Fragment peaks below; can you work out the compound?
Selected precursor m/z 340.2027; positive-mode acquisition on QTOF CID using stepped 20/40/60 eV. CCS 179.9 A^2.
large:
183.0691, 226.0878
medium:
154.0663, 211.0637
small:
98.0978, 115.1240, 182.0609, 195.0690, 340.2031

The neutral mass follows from [M+H]+ as 340.2027 - 1.0073 = 339.1954 Da.
Against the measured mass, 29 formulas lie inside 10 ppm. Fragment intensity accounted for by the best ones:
C13H25N9S +0.2 ppm, 53%
C11H27FN7O2P +1.9 ppm, 56%
C20H25N3O2 +2.2 ppm, 99%
C10H23F2N9O2 +3.4 ppm, 53%
C12H29N5O4S +4.1 ppm, 60%
Selected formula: C20H25N3O2 (error +2.2 ppm, RDBE 10).
Top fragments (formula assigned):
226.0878 C14H12NO2+, loss of C6H14N2
211.0637 C13H9NO2+, loss of C7H17N2
183.0691 C12H9NO+, loss of C8H17N2O
154.0663 C11H8N+, loss of C9H18N2O2
Record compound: N-{2-[4-(aminomethyl)piperidine-1-carbonyl]phenyl}-4-methoxyaniline [C20H25N3O2] COc1ccc(Nc2ccccc2C(=O)N2CCC(CN)CC2)cc1
